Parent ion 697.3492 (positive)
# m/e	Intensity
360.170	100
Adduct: [2M+Na]+
Formula: C17H24FN3O3
Fragments: 360.170 C17H24FN3NaO3+
Instrument: Bruker timsTOF Pro 2
Collision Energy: 20/40/60 eV combined
Ccs: 259.0
